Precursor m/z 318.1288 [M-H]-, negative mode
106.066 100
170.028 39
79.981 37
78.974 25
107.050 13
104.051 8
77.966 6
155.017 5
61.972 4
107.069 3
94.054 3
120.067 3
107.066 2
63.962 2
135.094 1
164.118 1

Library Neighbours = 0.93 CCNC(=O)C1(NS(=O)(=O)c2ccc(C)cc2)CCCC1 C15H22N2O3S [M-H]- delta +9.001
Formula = C16H21N3O2S
Smiles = Cc1ccc(S(=O)(=O)N2CCCCC2c2cc(C)n[nH]2)cc1
Instrument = Bruker timsTOF Pro 2
Collision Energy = 60 eV
Ccs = 171.9
